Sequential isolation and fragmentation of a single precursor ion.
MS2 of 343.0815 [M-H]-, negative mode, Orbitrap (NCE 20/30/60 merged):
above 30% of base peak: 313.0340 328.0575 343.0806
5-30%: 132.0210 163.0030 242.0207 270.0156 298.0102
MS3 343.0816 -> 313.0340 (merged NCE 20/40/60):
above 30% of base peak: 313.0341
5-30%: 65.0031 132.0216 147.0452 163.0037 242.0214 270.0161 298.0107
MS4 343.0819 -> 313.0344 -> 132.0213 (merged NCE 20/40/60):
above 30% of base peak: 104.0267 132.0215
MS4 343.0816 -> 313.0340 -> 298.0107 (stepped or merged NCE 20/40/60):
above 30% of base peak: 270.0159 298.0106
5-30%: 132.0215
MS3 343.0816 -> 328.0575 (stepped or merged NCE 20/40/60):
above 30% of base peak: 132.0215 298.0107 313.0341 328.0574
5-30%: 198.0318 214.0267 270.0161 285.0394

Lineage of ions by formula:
C18H15O7- -(C2H6)-> C16H9O7- -(C8H5O5)-> C8H4O2-
C18H15O7- -(C2H6)-> C16H9O7- -(CH3)-> C15H6O7-
C18H15O7- -(CH3)-> C17H12O7-
1. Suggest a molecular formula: C18H16O7
2. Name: Eupatilin
3. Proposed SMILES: COc1ccc(-c2cc(=O)c3c(O)c(OC)c(O)cc3o2)cc1OC
